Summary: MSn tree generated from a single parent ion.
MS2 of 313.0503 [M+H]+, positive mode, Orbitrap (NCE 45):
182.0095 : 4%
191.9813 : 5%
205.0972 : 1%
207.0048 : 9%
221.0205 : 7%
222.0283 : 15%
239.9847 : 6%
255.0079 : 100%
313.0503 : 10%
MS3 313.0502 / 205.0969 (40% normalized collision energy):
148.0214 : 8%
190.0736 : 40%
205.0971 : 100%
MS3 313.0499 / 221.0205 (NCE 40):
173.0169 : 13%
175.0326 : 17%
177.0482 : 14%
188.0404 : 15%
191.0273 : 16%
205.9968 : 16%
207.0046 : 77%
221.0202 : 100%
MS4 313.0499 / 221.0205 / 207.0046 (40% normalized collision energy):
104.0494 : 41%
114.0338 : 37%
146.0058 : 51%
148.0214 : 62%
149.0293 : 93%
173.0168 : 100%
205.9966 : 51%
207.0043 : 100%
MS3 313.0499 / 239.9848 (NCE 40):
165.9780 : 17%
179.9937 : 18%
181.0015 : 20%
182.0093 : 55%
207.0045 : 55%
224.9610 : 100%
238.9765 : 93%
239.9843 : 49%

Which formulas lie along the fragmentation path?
C13H17N2OS3+, minus C3H8OS gives C10H9N2S2+, minus CH2 gives C9H7N2S2+
C13H17N2OS3+, minus C4H9O gives C9H8N2S3+
Formula: C13H16N2OS3
Smiles: CSc1nc(SC)nc2sc3c(c12)CC(C)(C)OC3
Name: 6,6-dimethyl-2,4-bis(methylsulfanyl)-5,8-dihydro-6H-pyrano[4',3':4,5]thieno[2,3-d]pyrimidine
